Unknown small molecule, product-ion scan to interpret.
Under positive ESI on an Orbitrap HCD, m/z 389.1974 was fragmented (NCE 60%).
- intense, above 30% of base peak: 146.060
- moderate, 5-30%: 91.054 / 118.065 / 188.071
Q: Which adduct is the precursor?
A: [M+H]+
Q: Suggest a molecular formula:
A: C23H24N4O2
Q: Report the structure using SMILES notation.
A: CC(=O)N1CCc2cc(C(=O)N(C)Cc3nccn3Cc3ccccc3)ccc21
